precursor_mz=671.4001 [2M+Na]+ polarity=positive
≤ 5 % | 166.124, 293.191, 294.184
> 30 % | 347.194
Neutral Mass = 324.2049
Formula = C17H28N2O4
Fragments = 347.194 C17H28N2NaO4+
Rdbe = 5
Groups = amide; methoxy; piperazine
Smiles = COC(C(=O)N1CCN(C(=O)C(OC)C2CC2)C(C)C1)C1CC1
Instrument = Bruker timsTOF Pro 2
Collision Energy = 60 eV
Ccs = 258.2
